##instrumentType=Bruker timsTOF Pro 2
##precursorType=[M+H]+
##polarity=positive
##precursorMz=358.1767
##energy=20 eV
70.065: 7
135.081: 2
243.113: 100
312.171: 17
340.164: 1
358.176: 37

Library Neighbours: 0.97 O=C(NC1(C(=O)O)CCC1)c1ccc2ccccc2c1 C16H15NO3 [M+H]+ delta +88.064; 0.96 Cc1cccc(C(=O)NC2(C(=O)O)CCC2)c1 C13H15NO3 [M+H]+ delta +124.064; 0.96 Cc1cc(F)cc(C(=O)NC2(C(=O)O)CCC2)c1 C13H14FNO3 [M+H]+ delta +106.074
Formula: C19H23N3O4
Groups: carboxylic acid, amide, benzene ring, pyrrolidine
Smiles: CC(C)(C)Cc1nc(-c2cccc(C(=O)N3CCCC3C(=O)O)c2)no1
Name: 1-{3-[5-(2,2-dimethylpropyl)-1,2,4-oxadiazol-3-yl]benzoyl}pyrrolidine-2-carboxylic acid
